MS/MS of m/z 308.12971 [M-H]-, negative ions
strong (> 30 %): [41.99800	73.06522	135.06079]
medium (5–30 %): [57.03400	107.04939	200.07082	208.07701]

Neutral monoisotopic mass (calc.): 309.1376
Formulas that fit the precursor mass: C11H21ClFN5O2 (+0.7 ppm), C16H20FNO4 (-2.1 ppm), C9H17F2N7O3 (+2.9 ppm), C11H23N3O5S (+3.7 ppm); 16 CHNOPSFCl formulas within 5 ppm
Neutral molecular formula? C16H20FNO4
Assign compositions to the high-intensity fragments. 135.06079 C9H8F-, 73.06522 C4H9O-, 41.99800 CNO-
State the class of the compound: Phenylpyrrolidines
Which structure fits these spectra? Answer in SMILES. CC(C)(C)OC(=O)N1CC(C(=O)O)C(c2cccc(F)c2)C1
MS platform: Orbitrap ID-X
Energy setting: NCE 45%
